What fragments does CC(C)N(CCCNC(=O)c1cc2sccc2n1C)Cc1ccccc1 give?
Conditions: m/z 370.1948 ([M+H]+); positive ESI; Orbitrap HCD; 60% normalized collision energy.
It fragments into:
masses = [91.0538, 164.0161, 221.0736]
heights = [20, 100, 12]
assignment = ["C7H7+", "C8H6NOS+", "C11H13N2OS+"]
